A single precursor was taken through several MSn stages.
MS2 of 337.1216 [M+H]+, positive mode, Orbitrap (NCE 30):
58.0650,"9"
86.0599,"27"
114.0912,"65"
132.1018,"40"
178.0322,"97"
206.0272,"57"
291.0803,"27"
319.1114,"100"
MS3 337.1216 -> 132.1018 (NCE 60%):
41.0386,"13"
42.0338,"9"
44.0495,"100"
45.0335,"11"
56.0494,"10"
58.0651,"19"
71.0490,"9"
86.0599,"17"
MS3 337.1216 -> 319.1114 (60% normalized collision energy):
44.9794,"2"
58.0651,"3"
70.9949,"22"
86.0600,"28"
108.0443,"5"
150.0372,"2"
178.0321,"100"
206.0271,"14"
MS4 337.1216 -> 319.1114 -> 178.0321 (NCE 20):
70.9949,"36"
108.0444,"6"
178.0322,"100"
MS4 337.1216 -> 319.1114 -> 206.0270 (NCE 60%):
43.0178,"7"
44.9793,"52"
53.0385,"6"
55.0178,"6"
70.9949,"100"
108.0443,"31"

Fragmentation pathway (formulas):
C16H21N2O4S+ -(C10H7NO2S)-> C6H14NO2+
C16H21N2O4S+ -(H2O)-> C16H19N2O3S+ -(C7H11NO2)-> C9H8NOS+
C16H21N2O4S+ -(H2O)-> C16H19N2O3S+ -(C6H11NO)-> C10H8NO2S+
{"formula": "C16H20N2O4S", "smiles": "Cc1ccc(-c2nc(CC(=O)N3CCOCC3CCO)cs2)o1"}
